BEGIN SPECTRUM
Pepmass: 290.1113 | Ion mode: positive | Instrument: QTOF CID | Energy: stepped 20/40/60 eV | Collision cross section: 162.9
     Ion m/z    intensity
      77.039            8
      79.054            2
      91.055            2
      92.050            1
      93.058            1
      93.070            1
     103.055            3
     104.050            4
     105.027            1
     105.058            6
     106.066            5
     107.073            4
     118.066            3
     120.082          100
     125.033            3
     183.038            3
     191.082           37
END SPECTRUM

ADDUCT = [M+H]+
FORMULA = C12H14F3N3O2
RDBE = 6
GROUPS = amide, imide, aniline nitrogen, urea, benzene ring, trifluoromethyl
SMILES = O=C(CN(C)c1ccccc1)NC(=O)NCC(F)(F)F
